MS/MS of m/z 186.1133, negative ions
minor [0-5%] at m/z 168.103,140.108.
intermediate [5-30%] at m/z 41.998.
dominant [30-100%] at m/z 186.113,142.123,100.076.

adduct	[M-H]-
neutral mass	187.1208
formula	C9H17NO3
rdbe	2
smiles	CC(C)(C)C(=O)NCCCC(=O)O
name	Pivagabine
instrument	Orbitrap ID-X
collision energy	merged NCE 20/30/60
